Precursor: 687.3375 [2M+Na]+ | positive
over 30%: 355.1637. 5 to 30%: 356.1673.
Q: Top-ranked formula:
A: C18H24N2O4
Q: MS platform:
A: Bruker timsTOF Pro 2
Q: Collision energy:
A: 20 eV
Q: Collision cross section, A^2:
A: 269.1
